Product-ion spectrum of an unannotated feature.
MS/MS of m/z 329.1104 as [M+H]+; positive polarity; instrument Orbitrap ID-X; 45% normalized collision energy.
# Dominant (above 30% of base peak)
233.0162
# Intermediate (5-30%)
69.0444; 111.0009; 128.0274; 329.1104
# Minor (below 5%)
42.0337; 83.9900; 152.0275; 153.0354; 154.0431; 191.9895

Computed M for [M+H]+: 329.1104 - 1.0073 = 328.1031
Of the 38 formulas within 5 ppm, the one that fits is C13H20N4O2S2 (+1.1 ppm, RDBE 6).
Fragment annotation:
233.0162 C6H9N4O2S2+, loss of C7H12
153.0354 C6H7N3S+, loss of C7H14NO2S
Substructures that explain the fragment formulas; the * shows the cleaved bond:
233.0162 *NS(=O)(=O)c1c(C)nc2sc(C)nn12
153.0354 *c1c(C)nc2sc(C)nn12
Formula C13H20N4O2S2 - structure Cc1nn2c(S(=O)(=O)NC3CCCCCC3)c(C)nc2s1.
